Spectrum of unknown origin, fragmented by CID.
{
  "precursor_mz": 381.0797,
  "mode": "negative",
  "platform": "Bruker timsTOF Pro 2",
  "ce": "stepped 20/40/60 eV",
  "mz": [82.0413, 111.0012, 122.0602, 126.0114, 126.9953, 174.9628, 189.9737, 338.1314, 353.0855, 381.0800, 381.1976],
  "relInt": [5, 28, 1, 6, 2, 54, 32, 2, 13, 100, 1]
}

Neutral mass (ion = [M-H]-): 381.0797 + 1.0073 = 382.0870 Da.
Taking C16H19ClN4O3S from the 181 candidates at 10 ppm (+0.9 ppm error, RDBE 9).
Which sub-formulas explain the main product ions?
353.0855 C15H18ClN4O2S-, loss of carbon monoxide (CO)
189.9737 C6H5ClNO2S-, loss of C10H13N3O
174.9628 C6H4ClO2S-, loss of C10H14N4O
111.0012 C6H4Cl-, loss of C10H14N4O3S
82.0413 C3H4N3-, loss of C13H14ClNO3S
Fragment-to-structure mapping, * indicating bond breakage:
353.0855 *C(CCCN(*)c1ccnn1CC)NS(=O)(=O)c1ccc(Cl)cc1
189.9737 *NS(=O)(=O)c1ccc(Cl)cc1
174.9628 *S(=O)(=O)c1ccc(Cl)cc1
111.0012 *c1ccc(Cl)cc1
Our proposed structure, CCn1nccc1N1CCCC(NS(=O)(=O)c2ccc(Cl)cc2)C1=O, matches the formula C16H19ClN4O3S.
Any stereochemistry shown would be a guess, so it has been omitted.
